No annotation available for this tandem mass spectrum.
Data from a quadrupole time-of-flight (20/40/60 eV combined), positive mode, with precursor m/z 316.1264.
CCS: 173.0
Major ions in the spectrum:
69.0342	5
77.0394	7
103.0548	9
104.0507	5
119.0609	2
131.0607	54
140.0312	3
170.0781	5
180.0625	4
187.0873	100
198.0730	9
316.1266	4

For [M+H]+ the neutral molecule weighs 316.1264 - 1.0073 = 315.1191.
Of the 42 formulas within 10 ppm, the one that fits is C17H15F2N3O (+2.6 ppm, RDBE 11).
Interpretation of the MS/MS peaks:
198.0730 C10H10F2NO+, loss of C7H6N2
187.0873 C11H11N2O+, loss of C6H5F2N
180.0625 C10H8F2N+, loss of C7H8N2O
170.0781 C9H10F2N+, loss of C8H6N2O
140.0312 C7H4F2N+, loss of C10H12N2O
131.0607 C8H7N2+, loss of C9H9F2NO
69.0342 C4H5O+, loss of C13H11F2N3
Our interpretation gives N-(2,4-difluorophenyl)-3-(1H-indazol-1-yl)-2-methylpropanamide (C17H15F2N3O): CC(Cn1ncc2ccccc21)C(=O)Nc1ccc(F)cc1F
